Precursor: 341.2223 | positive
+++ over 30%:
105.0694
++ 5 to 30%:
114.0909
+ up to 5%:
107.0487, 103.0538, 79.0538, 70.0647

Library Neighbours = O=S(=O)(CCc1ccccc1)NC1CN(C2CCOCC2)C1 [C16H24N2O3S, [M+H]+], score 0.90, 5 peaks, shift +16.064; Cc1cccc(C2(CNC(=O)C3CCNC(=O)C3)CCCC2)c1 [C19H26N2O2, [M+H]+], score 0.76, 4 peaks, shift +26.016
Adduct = [M+H]+
Formula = C21H28N2O2
Smiles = Cc1ccc(COc2ccccc2CNCCN2CCOCC2)cc1
Instrument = Orbitrap ID-X
Collision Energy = NCE 60%
